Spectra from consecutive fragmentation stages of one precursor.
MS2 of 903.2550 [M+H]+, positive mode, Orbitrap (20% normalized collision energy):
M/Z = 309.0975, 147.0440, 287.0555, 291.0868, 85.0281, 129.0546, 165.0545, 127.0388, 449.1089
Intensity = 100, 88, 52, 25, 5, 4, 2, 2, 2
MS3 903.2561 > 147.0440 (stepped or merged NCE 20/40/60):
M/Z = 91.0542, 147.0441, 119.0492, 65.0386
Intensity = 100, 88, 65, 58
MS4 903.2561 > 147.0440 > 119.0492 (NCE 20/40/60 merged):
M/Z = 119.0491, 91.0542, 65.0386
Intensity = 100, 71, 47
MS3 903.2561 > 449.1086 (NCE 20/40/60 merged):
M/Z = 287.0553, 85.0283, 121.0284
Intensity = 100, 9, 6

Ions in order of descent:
C42H47O22+ -(C33H40O20)-> C9H7O2+ -(CO)-> C8H7O+
{"formula": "C42H46O22", "class": "Phenylpropanoids and polyketides > Flavonoids > Flavonoid glycosides", "np_class": "Shikimates and Phenylpropanoids > Flavonoids", "smiles": "CC1OC(OC2C(Oc3c(-c4ccc(O)cc4)oc4cc(OC5OC(CO)C(O)C(O)C5OC(=O)C=Cc5ccc(O)cc5)cc(O)c4c3=O)OC(CO)C(O)C2O)C(O)C(O)C1O", "reported_from": "Allium ursinum"}
